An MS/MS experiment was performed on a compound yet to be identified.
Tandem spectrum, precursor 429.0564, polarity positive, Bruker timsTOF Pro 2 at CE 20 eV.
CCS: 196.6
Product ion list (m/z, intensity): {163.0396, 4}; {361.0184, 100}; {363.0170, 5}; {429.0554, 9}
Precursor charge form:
[M+H]+
Molecular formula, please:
C19H17BrN4O3
Functional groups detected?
ester; amide; methoxy; benzene ring; pyridine; imidazole; aryl bromide
Compound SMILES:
O=C(c1ccc(C(=O)OC)cc1)N(CCn1ccnc1)c1ccc(Br)cn1
So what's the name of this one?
methyl 4-[(5-bromopyridin-2-yl)[2-(1H-imidazol-1-yl)ethyl]carbamoyl]benzoate
